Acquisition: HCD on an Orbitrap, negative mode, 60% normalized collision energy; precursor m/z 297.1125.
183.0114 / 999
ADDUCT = [M+Cl]-
FORMULA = C13H18N4O2
